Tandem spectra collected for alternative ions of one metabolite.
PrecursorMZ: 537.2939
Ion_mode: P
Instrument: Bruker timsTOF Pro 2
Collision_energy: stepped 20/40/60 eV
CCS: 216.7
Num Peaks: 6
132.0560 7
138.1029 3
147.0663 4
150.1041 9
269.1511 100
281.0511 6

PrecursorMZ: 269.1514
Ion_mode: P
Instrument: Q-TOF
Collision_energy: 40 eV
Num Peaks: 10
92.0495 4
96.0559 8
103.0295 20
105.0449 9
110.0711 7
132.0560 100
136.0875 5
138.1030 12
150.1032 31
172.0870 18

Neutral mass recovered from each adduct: 268.1433 from 537.2939 as [2M+H]+, 268.1441 from 269.1514 as [M+H]+.
{"formula": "C14H16N6", "fragments": "from the [M+H]+ precursor, 172.0870 C10H10N3+, 150.1032 C8H12N3+, 138.1030 C7H12N3+, 132.0560 C7H6N3+, 103.0295 C6H3N2+", "smiles": "Cc1nnc2n1CC(CNc1ccc(C#N)cn1)CC2"}
